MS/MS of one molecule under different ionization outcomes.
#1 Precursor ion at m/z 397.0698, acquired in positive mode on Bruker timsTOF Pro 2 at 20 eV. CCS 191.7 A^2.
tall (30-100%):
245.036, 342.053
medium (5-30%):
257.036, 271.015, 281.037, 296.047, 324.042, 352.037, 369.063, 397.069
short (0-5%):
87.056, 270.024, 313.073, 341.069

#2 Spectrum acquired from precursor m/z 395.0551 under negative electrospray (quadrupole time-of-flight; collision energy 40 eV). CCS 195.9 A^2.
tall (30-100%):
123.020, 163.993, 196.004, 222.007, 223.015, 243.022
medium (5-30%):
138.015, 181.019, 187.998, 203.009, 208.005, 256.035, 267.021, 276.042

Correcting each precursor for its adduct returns 396.0625 from 397.0698 as [M+H]+, 396.0624 from 395.0551 as [M-H]-.
Give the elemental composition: C15H11F3N6O2S. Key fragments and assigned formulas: from the [M-H]- precursor, 243.022 C10H6F3N2S-, 203.009 C10H4FN2S-, 196.004 C9H4F2NS-, 187.998 C10H3FNS-, 123.020 C5H3N2O2-. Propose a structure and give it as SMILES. Cc1sc(NC(=O)c2cn(CC(N)=O)nn2)nc1-c1c(F)cc(F)cc1F. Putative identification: 1-(carbamoylmethyl)-N-[5-methyl-4-(2,4,6-trifluorophenyl)-1,3-thiazol-2-yl]-1H-1,2,3-triazole-4-carboxamide.
